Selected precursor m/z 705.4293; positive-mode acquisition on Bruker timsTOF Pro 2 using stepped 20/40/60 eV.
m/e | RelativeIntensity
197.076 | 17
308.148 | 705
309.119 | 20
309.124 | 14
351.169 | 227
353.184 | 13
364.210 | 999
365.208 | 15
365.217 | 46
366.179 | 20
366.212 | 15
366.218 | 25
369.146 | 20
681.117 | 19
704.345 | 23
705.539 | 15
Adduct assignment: [2M+Na]+. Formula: C18H31NO5. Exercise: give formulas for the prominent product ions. 364.210 C18H31NNaO5+; 308.148 C14H23NNaO5+. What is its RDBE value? 4. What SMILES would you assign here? CC(OCC1CCCO1)C(=O)N1CCCC1(C)C(=O)OC(C)(C)C.
